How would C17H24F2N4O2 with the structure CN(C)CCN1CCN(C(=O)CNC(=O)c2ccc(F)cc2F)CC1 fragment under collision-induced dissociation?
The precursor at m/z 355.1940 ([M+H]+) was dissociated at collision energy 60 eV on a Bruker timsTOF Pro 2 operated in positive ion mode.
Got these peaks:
141.015 ... 999 <C7H3F2O+>
113.108 ... 86 <C6H13N2+>
113.020 ... 98 <C6H3F2+>
84.081 ... 34 <C5H10N+>
72.081 ... 180 <C4H10N+>
70.065 ... 55 <C4H8N+>
Collision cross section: 174.9
